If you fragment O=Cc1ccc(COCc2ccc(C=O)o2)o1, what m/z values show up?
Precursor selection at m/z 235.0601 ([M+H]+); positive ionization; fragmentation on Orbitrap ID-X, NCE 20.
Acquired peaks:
Ion m/z  Rel. Int.  annotation
81.0331  46.7  C5H5O+
109.0280  100.0  C6H5O2+
